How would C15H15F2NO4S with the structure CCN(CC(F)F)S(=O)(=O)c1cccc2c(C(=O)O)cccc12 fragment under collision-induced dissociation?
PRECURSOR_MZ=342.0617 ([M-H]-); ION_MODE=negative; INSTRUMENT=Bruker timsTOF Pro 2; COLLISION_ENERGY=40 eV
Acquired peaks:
	(190.009;50)
	(172.025;100) [C4H8F2NO2S-]
	(142.041;3) [C10H6O-]
	(126.047;70) [C10H6-]
	(64.971;13) [HO2S-]
